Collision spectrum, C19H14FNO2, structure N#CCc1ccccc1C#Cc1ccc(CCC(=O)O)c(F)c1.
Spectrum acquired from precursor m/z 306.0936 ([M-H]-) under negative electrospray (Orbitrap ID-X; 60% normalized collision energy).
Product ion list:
164.050 (999), 214.065 (353, C16H8N-), 216.081 (247, C16H10N-), 140.050 (241, C10H6N-), 256.075 (215), 41.003 (104, C2HO-), 258.091 (63, C18H12NO-), 229.089 (57, C17H11N-)
